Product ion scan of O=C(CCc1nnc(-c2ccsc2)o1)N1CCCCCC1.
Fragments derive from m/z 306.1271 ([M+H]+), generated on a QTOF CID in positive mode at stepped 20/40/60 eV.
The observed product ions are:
82.995 4 C4H3S+
100.113 13 C6H14N+
109.011 9
110.006 15
110.991 22
136.022 42
137.019 11
151.033 3 C7H7N2S+
153.012 6 C6H5N2OS+
154.123 3 C9H16NO+
165.013 9 C7H5N2OS+
179.028 4 C8H7N2OS+
182.118 7
207.023 100 C9H7N2O2S+
209.020 5
306.128 69 C15H20N3O2S+
